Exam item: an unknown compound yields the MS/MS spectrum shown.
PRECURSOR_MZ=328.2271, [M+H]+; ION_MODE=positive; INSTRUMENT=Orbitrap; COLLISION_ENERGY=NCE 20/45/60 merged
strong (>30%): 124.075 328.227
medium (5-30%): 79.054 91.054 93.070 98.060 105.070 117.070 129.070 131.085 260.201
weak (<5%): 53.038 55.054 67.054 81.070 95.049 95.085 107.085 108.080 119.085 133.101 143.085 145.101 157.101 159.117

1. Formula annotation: C21H29NO2
2. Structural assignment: C#CC1(O)CCC2C3CCC4=CC(=NO)CCC4C3CCC21CC
3. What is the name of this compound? Norelgestromin
